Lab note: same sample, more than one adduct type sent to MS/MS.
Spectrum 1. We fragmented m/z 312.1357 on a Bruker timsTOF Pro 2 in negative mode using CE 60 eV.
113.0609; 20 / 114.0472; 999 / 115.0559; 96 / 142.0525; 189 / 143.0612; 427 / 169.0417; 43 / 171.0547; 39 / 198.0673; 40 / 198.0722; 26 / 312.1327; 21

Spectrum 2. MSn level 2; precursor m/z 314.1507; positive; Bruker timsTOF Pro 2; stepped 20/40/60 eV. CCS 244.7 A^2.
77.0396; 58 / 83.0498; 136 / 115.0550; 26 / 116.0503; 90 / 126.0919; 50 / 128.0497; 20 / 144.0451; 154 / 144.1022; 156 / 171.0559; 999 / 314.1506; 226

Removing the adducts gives 313.1430 from 312.1357 as [M-H]-, 313.1434 from 314.1507 as [M+H]+.
Question: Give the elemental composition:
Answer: C17H19N3O3
Question: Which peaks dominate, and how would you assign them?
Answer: from the [M-H]- precursor, 198.0673 C11H8N3O-; 169.0417 C10H5N2O-; 143.0612 C9H7N2-; 142.0525 C6H8NO3-
Question: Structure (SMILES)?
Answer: O=C(c1c[nH]nc1-c1ccccc1)N1CCOC2(CCOC2)C1
Question: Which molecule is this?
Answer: 9-(3-phenyl-1H-pyrazole-4-carbonyl)-2,6-dioxa-9-azaspiro[4.5]decane
